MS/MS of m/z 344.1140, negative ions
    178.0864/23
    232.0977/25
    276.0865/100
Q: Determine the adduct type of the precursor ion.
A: [M-H]-
Q: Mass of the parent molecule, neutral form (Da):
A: 345.1212
Q: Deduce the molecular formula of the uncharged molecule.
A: C18H19NO6
Q: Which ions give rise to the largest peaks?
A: 276.0865 C14H14NO5-; 232.0977 C13H14NO3-
Q: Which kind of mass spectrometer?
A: Orbitrap ID-X
Q: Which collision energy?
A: NCE 15
